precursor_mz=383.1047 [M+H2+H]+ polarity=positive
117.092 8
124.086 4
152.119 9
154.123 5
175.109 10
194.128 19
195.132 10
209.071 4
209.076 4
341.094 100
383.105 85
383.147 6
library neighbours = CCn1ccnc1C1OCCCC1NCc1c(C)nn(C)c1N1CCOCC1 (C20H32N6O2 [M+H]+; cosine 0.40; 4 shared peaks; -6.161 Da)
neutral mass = 380.0807
formula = C17H18Cl2N4O2
fragments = 341.094 C15H19Cl2N4O+, 194.128 C10H16N3O+, 152.119 C8H14N3+, 124.086 C6H10N3+
neutral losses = C2H2O (ketene) to 341.094
smiles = CC(=O)Nc1c[nH]nc1C1CCCN(C(=O)c2cc(Cl)ccc2Cl)C1
instrument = Bruker timsTOF Pro 2
collision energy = 20 eV
